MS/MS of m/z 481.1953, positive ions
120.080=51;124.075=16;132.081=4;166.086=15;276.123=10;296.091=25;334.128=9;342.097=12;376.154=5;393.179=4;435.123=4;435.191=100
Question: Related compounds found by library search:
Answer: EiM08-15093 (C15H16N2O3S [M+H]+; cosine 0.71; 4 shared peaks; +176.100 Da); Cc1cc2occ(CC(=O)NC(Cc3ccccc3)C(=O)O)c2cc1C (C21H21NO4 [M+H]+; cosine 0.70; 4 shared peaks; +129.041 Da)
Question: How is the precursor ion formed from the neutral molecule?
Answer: [M+H]+
Question: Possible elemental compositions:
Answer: C16H34F2N4O6S2 (-1.6 ppm), C26H28N2O7 (-3.4 ppm), C17H30F2N8O2S2 (-4.4 ppm); 147 CHNOPSFCl formulas within 5 ppm
Question: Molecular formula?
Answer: C26H28N2O7
Question: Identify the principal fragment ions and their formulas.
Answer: 435.191 C25H27N2O5+, 296.091 C17H14NO4+, 120.080 C8H10N+
Question: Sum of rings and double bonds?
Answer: 14
Question: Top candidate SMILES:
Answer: CC(=O)N1CCC2(CC1)CC(=O)c1ccc(OCC(=O)NC(Cc3ccccc3)C(=O)O)cc1O2
Question: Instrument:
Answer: Orbitrap ID-X
Question: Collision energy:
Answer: 30% (normalized)
